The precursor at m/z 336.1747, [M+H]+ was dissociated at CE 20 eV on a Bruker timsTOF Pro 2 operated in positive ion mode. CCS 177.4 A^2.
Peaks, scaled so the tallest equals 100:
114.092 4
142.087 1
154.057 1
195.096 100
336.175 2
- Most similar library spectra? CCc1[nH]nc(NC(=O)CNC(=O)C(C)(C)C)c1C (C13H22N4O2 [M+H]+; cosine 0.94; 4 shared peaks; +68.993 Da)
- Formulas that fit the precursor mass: C17H25N3O2S (+2.0 ppm), C14H23F6NO (-2.9 ppm), C14H23F2N3O4 (+5.3 ppm), C9H21F4N7O2 (-5.6 ppm), C14H27Cl2N5 (+9.2 ppm); 36 CHNOPSFCl formulas within 10 ppm
- what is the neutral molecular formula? C17H25N3O2S
- Which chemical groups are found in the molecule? amide; thiazole
- Proposed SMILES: C=CCN(C(=O)C(NC(C)=O)C(C)C)c1nc2c(s1)CCCC2
